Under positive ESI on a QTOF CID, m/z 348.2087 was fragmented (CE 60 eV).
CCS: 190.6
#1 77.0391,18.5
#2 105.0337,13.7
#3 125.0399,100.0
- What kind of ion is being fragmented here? [M+H]+
- Candidate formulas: C19H26FN3O2 (+1.5 ppm), C9H27F2N9OS (-3.8 ppm), C19H29N3OS (-4.9 ppm), C17H25F4N3 (+8.5 ppm); 28 CHNOPSFCl formulas within 10 ppm
- Provide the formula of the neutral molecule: C19H26FN3O2
- Looking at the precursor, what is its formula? C19H27FN3O2+
- Characteristic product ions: 77.0391 = phenyl
- Molecular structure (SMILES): CCOc1ccc(CN2CCCC(c3nnc(CC)o3)C2C)cc1F
